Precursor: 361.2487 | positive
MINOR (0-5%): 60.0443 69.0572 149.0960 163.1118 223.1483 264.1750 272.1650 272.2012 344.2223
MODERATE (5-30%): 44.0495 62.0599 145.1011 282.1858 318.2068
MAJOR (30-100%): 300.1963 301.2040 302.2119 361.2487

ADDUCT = [M+H]+
CANDIDATE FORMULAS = C21H32N2O3 (+0.4 ppm), C19H34F2N2S (+1.0 ppm), C15H33N6O2P (+3.2 ppm); 11 CHNOPSFCl formulas within 5 ppm
FORMULA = C21H32N2O3
CLASS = Steroids and steroid derivatives / Androstane steroids
NAME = Istaroxime
SMILES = CC12CCC3C(CC(=O)C4CC(=NOCCN)CCC43C)C1CCC2=O
INSTRUMENT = Orbitrap ID-X
COLLISION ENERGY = NCE 20
